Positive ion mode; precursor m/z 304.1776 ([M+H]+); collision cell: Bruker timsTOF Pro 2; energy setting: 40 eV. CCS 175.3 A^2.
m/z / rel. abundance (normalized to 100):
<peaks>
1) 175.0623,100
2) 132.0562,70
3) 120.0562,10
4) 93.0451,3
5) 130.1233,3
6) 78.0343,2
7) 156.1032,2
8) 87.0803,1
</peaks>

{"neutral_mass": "303.1695", "precursor_ion": "C15H22N5O2+", "fragments": "175.0623 C8H7N4O+, 132.0562 C7H6N3+, 120.0562 C6H6N3+, 93.0451 C5H5N2+", "formula": "C15H21N5O2", "rdbe": "8", "groups": "urea, pyridine, morpholine", "name": "2-ethyl-2-methyl-N-({[1,2,4]triazolo[4,3-a]pyridin-3-yl}methyl)morpholine-4-carboxamide", "smiles": "CCC1(C)CN(C(=O)NCc2nnc3ccccn23)CCO1"}
